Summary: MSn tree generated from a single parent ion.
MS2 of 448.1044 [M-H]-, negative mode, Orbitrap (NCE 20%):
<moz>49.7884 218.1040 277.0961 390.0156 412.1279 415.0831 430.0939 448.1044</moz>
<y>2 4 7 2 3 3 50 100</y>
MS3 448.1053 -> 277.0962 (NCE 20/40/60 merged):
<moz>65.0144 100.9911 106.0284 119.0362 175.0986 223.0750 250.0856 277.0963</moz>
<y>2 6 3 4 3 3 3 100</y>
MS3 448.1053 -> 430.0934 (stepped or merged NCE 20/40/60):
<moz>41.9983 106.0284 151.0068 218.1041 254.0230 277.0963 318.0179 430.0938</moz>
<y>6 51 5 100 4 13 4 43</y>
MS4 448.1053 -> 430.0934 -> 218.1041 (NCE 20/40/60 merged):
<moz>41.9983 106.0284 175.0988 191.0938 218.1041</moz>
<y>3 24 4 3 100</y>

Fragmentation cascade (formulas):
C19H20Cl2N7O2- -(H2O)-> C19H18Cl2N7O-
{"formula": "C19H21Cl2N7O2", "smiles": "O=C(CCCCCn1cc(Nc2ncc(Cl)c(Nc3ccc(Cl)cc3)n2)cn1)NO", "name": "JAK/HDAC-IN-1"}
